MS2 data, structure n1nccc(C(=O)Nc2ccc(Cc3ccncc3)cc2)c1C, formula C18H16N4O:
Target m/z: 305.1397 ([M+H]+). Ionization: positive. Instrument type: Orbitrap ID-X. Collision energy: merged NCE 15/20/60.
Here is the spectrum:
Peak	Mass	Rel. Int.	annotation
1	305.140	100	C18H17N4O+
2	94.052	19	C5H6N2+
3	211.087	19	C13H11N2O+
4	95.060	12	C5H7N2+
5	93.044	11	C5H5N2+
6	169.088	7	C12H11N+
7	65.038	7
8	183.092	6	C12H11N2+
9	121.039	6	C6H5N2O+
10	66.034	6
11	184.100	3	C12H12N2+
12	185.107	3	C12H13N2+
13	92.049	3	C6H6N+
14	111.055	3
15	212.082	3	C12H10N3O+
16	93.057	3	C6H7N+
